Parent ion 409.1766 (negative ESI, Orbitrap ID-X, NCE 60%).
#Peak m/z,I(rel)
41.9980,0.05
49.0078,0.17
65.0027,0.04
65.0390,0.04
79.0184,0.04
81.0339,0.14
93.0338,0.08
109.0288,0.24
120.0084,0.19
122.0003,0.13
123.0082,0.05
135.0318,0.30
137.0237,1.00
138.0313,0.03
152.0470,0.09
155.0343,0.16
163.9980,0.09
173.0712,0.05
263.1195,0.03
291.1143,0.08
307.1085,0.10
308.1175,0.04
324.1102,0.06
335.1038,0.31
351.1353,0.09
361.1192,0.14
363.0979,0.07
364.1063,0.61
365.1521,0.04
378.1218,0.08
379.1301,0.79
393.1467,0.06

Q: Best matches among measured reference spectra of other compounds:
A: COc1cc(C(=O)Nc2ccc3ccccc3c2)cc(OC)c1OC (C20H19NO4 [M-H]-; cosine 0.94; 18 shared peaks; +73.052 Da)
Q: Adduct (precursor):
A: [M-H]-
Q: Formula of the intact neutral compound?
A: C23H26N2O5
Q: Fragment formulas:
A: 379.1301 C21H19N2O5-, 364.1063 C20H16N2O5-, 335.1038 C19H15N2O4-
Q: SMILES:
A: COc1cc(C(=O)Nc2ccc3c(c2)N(C(=O)C2CC2)CCC3)cc(OC)c1OC
